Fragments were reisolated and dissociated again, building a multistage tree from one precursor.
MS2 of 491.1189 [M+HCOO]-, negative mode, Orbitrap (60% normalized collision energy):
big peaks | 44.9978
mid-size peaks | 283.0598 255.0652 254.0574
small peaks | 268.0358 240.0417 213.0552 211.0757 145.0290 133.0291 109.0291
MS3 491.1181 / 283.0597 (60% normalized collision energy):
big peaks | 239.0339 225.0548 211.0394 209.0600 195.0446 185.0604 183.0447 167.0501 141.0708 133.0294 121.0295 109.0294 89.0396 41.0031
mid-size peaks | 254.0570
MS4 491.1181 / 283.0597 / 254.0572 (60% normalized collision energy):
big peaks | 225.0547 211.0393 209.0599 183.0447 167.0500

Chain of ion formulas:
C23H23O12-, minus C7H12O7 gives C16H11O5-, minus CHO gives C15H10O4-
What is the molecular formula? C22H22O10
What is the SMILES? OCC1OC(Oc2ccc3c(c2)OCC2c4cc5c(cc4OC32)OCO5)C(O)C(O)C1O
Can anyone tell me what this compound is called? Trifolirhizin
Natural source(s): Sophora flavescens, Trifolium pratense and others
